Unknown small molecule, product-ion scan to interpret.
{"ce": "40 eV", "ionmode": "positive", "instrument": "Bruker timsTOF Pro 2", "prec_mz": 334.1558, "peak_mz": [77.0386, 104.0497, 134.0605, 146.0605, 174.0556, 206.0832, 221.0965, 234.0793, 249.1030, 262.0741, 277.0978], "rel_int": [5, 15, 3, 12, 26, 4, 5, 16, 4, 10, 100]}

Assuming [M+H]+, what neutral mass results? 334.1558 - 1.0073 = 333.1485 Da.
49 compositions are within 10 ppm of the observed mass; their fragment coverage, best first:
C20H19N3O2 +2.4 ppm, 98%
C11H21FN7O2P +2.1 ppm, 85%
C15H20ClN7 +5.0 ppm, 85%
C12H21ClFN7O +1.5 ppm, 84%
C12H23N5O4S +4.3 ppm, 81%
C20H19N3O2 is favoured by the fragmentation data (+2.4 ppm; RDBE 13).
Interpreting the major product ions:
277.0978 C17H13N2O2+, loss of C3H7N
262.0741 C16H10N2O2+, loss of C4H10N
249.1030 C16H13N2O+, loss of C4H7NO
234.0793 C15H10N2O+, loss of C5H10NO
206.0832 C14H10N2+, loss of C6H10NO2
77.0386 C6H5+, loss of C14H15N3O2; phenyl
Note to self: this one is c1cccc(-n2cc(C(=O)N3CCC3)c(-c3ccc(OC)cc3)n2)c1, C20H19N3O2.
